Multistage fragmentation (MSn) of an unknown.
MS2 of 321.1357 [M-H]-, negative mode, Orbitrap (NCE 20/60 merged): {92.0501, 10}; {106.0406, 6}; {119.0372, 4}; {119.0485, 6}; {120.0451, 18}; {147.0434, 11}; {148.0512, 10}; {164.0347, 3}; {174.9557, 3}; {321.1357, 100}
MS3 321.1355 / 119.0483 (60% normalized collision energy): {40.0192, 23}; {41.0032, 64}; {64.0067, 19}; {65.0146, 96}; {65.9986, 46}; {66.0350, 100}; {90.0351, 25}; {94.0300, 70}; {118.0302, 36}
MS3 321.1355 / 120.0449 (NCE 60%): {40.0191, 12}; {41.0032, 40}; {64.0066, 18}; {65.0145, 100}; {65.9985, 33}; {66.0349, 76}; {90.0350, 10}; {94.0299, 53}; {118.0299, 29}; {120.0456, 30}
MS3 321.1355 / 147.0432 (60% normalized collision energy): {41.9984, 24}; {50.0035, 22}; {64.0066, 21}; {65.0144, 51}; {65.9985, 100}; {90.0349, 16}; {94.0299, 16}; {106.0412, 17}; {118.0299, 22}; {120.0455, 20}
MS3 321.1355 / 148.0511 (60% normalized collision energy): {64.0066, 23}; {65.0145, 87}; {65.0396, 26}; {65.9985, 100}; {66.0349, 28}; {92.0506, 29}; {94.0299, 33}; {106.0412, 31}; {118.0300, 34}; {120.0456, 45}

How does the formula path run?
C18H17N4O2-, minus C12H12NO2 gives C6H5N3-
C18H17N4O2-, minus C11H12NO gives C7H5N3O-
C18H17N4O2-, minus C11H11NO gives C7H6N3O-
FORMULA: C18H18N4O2
SMILES: Cc1cc2[nH]c(=O)c(C(=O)N3CCC(c4ccccc4)C3)cn2n1
NAME: 2-methyl-6-(3-phenylpyrrolidine-1-carbonyl)-4H,5H-pyrazolo[1,5-a]pyrimidin-5-one
